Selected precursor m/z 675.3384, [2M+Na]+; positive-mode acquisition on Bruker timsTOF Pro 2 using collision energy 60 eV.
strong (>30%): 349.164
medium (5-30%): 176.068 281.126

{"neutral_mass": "326.1743", "formula": "C18H22N4O2", "smiles": "O=C(CNC(=O)C1CCCC1)Nc1ccc(Cn2cccn2)cc1"}
